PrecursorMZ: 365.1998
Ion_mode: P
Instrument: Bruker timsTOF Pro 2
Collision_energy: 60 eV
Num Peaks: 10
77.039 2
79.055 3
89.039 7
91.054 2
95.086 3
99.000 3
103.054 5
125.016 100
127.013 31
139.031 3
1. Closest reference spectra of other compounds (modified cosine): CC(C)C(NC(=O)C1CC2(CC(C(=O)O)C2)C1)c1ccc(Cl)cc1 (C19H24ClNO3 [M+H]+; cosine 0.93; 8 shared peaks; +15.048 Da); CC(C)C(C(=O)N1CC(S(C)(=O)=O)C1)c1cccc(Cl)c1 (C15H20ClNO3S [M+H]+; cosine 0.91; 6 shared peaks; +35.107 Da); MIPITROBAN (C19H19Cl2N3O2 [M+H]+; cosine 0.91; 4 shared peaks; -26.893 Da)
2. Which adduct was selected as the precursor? [M+H]+
3. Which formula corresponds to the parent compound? C20H29ClN2O2
4. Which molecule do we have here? N-[1-(2-chlorophenyl)-2-methylpropyl]-3-cyclobutyl-3-(methoxymethyl)azetidine-1-carboxamide
5. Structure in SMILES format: COCC1(C2CCC2)CN(C(=O)NC(c2ccccc2Cl)C(C)C)C1
